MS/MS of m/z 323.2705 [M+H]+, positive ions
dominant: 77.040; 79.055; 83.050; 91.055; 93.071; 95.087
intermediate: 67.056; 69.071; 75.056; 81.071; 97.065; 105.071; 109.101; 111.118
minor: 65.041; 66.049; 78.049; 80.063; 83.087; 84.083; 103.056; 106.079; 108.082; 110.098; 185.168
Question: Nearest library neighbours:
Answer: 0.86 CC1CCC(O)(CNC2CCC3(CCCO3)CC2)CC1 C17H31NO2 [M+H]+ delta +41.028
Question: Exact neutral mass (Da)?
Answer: 322.2620
Question: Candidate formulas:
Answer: C16H35FN2O3 (+0.2 ppm), C12H34N8S (+1.6 ppm), C19H34N2O2 (+3.7 ppm), C24H34 (-8.8 ppm); 7 CHNOPSFCl formulas within 10 ppm
Question: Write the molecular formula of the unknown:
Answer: C19H34N2O2
Question: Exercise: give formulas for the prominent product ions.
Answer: 95.087 C7H11+; 93.071 C7H9+; 91.055 C7H7+; 79.055 C6H7+; 77.040 C6H5+
Question: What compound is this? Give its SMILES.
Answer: CCC1CCC(N(C)C(=O)NC(C2CCOCC2)C2CC2)CC1
Question: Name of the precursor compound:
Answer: 1-[cyclopropyl(oxan-4-yl)methyl]-3-(4-ethylcyclohexyl)-3-methylurea
Question: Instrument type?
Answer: Bruker timsTOF Pro 2
Question: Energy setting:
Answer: 60 eV
